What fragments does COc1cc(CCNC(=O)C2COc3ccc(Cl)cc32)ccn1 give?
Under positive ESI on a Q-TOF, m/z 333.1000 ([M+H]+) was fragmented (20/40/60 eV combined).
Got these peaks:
136.0762 100
104.0498 24
333.1006 22
77.0386 7
121.0525 4
120.0449 2
93.0578 2
78.0338 2
